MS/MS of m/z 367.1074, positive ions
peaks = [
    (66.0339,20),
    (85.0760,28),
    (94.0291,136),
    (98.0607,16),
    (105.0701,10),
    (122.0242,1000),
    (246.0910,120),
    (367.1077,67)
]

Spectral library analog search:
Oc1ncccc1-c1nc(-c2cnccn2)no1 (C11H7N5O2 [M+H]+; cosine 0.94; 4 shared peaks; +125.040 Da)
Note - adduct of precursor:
[M+H]+
What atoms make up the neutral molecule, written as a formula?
C15H18N4O5S
Major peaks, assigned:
246.0910 C9H16N3O3S+; 122.0242 C6H4NO2+; 94.0291 C5H4NO+
Identify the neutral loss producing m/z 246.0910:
C6H3NO2
2D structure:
Cc1noc(C)c1S(=O)(=O)N1CCN(C(=O)c2ccc(O)nc2)CC1
Instrument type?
Bruker timsTOF Pro 2
CE:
20/40/60 eV combined
CCS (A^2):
185.9
